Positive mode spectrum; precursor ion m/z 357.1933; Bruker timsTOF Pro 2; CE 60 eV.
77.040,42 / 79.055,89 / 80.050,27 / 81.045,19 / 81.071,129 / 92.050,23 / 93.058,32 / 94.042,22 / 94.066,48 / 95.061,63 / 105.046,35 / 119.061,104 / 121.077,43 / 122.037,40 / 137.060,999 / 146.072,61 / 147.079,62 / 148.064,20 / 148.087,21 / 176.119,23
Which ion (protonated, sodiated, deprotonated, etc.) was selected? [M+H]+
Possible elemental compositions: C19H24N4O3 (+3.3 ppm), C17H34Cl2O3 (-7.0 ppm), C12H21FN10O2 (+7.7 ppm), C13H29ClN4O5 (+9.5 ppm); 49 CHNOPSFCl formulas within 10 ppm
Deduce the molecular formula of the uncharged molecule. C19H24N4O3
Annotate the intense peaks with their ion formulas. 137.060 C8H9O2+, 119.061 C7H7N2+, 81.071 C6H9+
From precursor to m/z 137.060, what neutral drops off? C11H16N4O
functional_groups: amide, lactam, furan, pyrazole
Assigned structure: C1CC1N1C(=O)CC(NC(=O)c2cc(C)c(CC)o2)C1c1ccnn1C
